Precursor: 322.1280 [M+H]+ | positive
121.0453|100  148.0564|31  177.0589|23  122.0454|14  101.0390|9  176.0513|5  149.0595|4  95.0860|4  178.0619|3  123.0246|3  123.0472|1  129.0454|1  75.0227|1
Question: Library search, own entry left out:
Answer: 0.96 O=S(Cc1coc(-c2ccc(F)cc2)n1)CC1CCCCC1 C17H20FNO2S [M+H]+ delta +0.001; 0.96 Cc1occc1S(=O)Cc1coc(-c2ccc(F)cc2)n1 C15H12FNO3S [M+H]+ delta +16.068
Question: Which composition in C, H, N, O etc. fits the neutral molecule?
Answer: C17H20FNO2S
Question: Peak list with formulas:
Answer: 177.0589 C10H8FNO+, 176.0513 C10H7FNO+, 148.0564 C9H7FN+, 95.0860 C7H11+
Question: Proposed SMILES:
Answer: O=S(Cc1coc(-c2cccc(F)c2)n1)CC1CCCCC1
Question: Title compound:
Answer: 4-(cyclohexylmethanesulfinylmethyl)-2-(3-fluorophenyl)-1,3-oxazole
Question: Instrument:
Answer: Bruker timsTOF Pro 2
Question: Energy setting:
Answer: 40 eV
Question: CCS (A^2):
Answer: 176.9
